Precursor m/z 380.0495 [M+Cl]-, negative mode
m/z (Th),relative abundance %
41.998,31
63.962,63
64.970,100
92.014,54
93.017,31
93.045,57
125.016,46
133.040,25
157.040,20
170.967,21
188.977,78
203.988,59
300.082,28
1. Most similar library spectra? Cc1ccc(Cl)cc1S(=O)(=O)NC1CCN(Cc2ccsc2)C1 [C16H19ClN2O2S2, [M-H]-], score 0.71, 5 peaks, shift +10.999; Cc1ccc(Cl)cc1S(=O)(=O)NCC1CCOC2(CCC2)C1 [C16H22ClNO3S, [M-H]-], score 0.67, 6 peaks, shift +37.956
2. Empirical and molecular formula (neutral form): C15H20ClNO4S
3. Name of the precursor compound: 3-[1-(5-chloro-2-methylbenzenesulfonyl)piperidin-3-yl]propanoic acid
4. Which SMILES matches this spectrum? C(CC(=O)O)C1CCCN(S(=O)(=O)c2cc(Cl)ccc2C)C1
5. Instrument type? Orbitrap ID-X
6. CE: 60% (normalized)
